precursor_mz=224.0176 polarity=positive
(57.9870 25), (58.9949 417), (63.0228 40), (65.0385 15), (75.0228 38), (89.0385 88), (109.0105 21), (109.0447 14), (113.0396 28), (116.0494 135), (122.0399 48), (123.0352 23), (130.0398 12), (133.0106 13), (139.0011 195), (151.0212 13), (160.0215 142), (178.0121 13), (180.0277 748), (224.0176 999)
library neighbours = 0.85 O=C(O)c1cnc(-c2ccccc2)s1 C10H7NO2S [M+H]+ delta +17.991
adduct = [M+H]+
formula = C10H6FNO2S
groups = carboxylic acid; benzene ring; thiazole; aryl fluoride
smiles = O=C(O)c1cnc(-c2ccccc2F)s1
instrument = Orbitrap ID-X, MSn scans merged into one pseudo-MS2
collision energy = stepped or merged NCE 20/40/45/60
